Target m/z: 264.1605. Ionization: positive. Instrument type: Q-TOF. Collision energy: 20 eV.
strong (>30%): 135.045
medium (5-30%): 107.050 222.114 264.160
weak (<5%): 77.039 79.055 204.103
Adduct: [M+H]+
Fragments: 222.114 C12H16NO3+; 135.045 C8H7O2+; 107.050 C7H7O+
Neutral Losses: C3H6 (propene) to 222.114
Formula: C15H21NO3
Groups: amide, furan
Smiles: CC(C)OC1CC(NC(=O)c2ccoc2C2CC2)C1
